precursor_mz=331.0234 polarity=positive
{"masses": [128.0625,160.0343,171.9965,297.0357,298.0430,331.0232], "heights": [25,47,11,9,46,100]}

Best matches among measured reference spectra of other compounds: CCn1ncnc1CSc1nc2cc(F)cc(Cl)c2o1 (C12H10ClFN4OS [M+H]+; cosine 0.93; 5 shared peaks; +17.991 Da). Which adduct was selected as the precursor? [M+H]+. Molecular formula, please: C12H9ClF2N4OS. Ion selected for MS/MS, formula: C12H10ClF2N4OS+. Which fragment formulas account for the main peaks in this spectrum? 160.0343 C5H7FN3S+. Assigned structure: FCCn1ncnc1CSc1nc2cc(F)cc(Cl)c2o1. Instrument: Bruker timsTOF Pro 2. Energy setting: 20 eV. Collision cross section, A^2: 170.0.
